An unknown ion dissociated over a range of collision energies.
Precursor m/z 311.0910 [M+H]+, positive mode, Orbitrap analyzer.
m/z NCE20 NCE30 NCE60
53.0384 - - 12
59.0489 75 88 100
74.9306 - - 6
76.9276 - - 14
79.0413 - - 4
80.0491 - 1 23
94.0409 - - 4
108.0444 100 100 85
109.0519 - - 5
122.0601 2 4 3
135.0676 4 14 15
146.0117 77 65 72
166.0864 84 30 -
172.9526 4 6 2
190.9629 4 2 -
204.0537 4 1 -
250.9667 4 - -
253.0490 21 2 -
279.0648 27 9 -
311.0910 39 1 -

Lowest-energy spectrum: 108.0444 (C6H6NO+) on top. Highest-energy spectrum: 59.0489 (C3H7O+) on top.
Fragments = 279.0648 C12H12ClN4O2+, 253.0490 C10H10ClN4O2+, 166.0864 C9H12NO2+, 146.0117 C4H5ClN3O+, 108.0444 C6H6NO+, 80.0491 C5H6N+, 59.0489 C3H7O+
Formula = C13H15ClN4O3
Smiles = COCCOc1ccc(CNc2cn[nH]c(=O)c2Cl)cn1
